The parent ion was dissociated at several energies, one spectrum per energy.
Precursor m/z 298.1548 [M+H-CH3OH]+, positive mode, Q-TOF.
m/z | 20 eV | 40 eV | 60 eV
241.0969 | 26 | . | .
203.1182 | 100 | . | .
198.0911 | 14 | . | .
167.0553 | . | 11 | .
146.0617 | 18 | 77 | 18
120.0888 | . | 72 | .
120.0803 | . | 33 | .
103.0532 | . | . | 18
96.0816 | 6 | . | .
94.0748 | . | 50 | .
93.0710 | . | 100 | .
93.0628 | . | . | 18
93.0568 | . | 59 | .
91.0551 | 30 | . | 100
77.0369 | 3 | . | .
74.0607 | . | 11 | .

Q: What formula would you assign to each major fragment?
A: 241.0969 C14H13N2O2+; 203.1182 C12H15N2O+; 198.0911 C13H12NO+; 120.0803 C8H10N+; 93.0568 C6H7N+; 74.0607 C3H8NO+
Q: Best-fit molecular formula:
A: C18H23N3O3
Q: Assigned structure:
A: CC1C(=O)NCCN1C(=O)C1CCCN(C(=O)c2ccccc2)C1
